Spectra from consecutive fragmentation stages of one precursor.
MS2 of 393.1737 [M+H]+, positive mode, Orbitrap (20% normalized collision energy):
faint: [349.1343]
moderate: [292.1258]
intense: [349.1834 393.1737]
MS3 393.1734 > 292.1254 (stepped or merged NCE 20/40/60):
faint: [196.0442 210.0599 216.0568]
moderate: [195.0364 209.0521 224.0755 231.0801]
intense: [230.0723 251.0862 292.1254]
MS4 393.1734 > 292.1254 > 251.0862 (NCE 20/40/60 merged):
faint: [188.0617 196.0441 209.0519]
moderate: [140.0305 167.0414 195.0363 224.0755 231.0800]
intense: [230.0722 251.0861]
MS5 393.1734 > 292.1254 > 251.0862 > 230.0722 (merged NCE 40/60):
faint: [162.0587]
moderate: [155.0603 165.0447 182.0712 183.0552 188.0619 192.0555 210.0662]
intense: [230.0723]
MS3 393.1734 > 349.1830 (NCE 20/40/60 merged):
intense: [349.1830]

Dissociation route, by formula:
C19H23F2N4O3+ -(C4H7NO2)-> C15H16F2N3O+ -(C3H5)-> C12H11F2N3O+ -(FH2)-> C12H9FN3O+
C19H23F2N4O3+ -(CO2)-> C18H23F2N4O+
formula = C19H22F2N4O3
name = sparfloxacin
smiles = CC1CN(c2c(F)c(N)c3c(=O)c(C(=O)O)cn(C4CC4)c3c2F)CC(C)N1
